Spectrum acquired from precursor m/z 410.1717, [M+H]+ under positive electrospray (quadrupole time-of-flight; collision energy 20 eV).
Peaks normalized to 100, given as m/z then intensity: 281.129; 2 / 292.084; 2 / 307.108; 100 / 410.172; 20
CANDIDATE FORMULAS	C16H28ClF4NO4 (+0.3 ppm), C22H23N3O5 (+1.6 ppm), C18H33FNO2PS2 (-7.4 ppm); 133 CHNOPSFCl formulas within 10 ppm
FORMULA	C22H23N3O5
SMILES	COc1ccc(-c2nn(-c3ccccc3)cc2C(=O)N(C)CCC(=O)O)c(OC)c1
NAME	3-{1-[3-(2,4-dimethoxyphenyl)-1-phenyl-1H-pyrazol-4-yl]-N-methylformamido}propanoic acid
